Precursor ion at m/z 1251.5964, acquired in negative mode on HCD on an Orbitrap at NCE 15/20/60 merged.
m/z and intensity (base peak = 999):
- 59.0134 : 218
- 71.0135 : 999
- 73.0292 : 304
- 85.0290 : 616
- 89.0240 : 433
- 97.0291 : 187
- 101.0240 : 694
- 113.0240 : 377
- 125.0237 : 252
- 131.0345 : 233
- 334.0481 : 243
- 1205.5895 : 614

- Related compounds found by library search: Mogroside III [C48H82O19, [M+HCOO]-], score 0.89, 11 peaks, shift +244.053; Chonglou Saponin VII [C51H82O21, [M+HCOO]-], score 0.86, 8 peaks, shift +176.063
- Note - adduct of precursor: [M+HCOO]-
- Formula: C58H94O26
- Do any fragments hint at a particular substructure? 113.0240 = hexuronic-acid or hexose ring fragment; 59.0134 = acetate or sugar cross-ring ion
- Rings/DBs: 12
- What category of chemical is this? Prenol lipids / Triterpenoids
- What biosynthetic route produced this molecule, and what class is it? Terpenoids > Triterpenoids
- Predicted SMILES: CC(C)=CC1CC(C)(O)C2C3CCC4C5(C)CCC(OC6OCC(O)C(OC7OC(COC8OC(CO)C(O)C(O)C8O)C(O)C(O)C7OC7OCC(O)C(O)C7O)C6OC6OC(C)C(O)C(O)C6O)C(C)(C)C5CCC4(C)C34COC2(C4)O1
- Identity: Jujuboside A
- Source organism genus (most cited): Ziziphus
